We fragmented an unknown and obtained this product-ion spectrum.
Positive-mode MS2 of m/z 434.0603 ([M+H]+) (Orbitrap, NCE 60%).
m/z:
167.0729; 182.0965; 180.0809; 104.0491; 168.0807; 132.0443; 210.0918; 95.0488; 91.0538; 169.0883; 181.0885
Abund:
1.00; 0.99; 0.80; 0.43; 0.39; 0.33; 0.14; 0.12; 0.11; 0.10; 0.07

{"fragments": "182.0965 C13H12N+; 180.0809 C13H10N+; 168.0807 C12H10N+; 167.0729 C12H9N+; 104.0491 C7H6N+", "formula": "C21H16BrN5O", "groups": "amide, benzene ring, aryl bromide", "smiles": "O=C(Cn1nnnc1-c1ccc(Br)cc1)N(c1ccccc1)c1ccccc1"}
